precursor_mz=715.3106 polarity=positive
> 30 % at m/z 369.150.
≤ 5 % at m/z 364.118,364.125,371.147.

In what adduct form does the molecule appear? [2M+Na]+. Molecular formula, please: C18H20F2N4O. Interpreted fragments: 369.150 C18H20F2N4NaO+. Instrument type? Bruker timsTOF Pro 2. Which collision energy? 20 eV. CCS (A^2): 260.3.
